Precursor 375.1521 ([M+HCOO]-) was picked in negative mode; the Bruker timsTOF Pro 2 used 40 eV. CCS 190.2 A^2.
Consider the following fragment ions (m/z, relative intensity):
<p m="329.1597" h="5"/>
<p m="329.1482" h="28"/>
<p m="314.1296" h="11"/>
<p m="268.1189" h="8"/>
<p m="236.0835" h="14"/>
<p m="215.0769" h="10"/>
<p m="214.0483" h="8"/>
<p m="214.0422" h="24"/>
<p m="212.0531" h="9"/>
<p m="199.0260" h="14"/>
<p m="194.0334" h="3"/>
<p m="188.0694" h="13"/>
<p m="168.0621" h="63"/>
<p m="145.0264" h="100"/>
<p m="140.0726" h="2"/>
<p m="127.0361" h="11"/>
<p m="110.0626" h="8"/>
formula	C16H21F3N2O2
groups	alcohol, urea, benzene ring, trifluoromethyl
name	3-[(1r,4r)-4-hydroxycyclohexyl]-1-[(1R)-1-[4-(trifluoromethyl)phenyl]ethyl]urea
smiles	CC(NC(=O)NC1CCC(O)CC1)c1ccc(C(F)(F)F)cc1
